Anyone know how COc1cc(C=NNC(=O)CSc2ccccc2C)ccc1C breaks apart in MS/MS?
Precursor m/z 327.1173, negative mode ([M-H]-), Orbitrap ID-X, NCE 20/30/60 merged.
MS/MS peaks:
123.027 100 C7H7S-
163.022 10 C9H7OS-
163.087 11 C9H11N2O-
180.048 27 C9H10NOS-
327.116 39 C18H19N2O2S-
